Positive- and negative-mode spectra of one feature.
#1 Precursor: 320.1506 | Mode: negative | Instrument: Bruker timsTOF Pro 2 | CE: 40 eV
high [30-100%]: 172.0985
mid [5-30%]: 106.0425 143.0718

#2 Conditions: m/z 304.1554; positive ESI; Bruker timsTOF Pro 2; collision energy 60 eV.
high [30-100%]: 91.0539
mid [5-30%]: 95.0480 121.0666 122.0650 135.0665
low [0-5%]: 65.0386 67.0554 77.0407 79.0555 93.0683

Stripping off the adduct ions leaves 321.1579 from 320.1506 as [M-H]-, 321.1587 from 304.1554 as [M+H-H2O]+.
Formula: C17H23NO5
Fragments: from the [M+H-H2O]+ precursor, 121.0666 C8H9O+; 95.0480 C6H7O+; 93.0683 C7H9+; 91.0539 C7H7+; 65.0386 C5H5+
Smiles: OC(=O)C(CNC(=O)Cc1ccccc1OC)C1CCOCC1
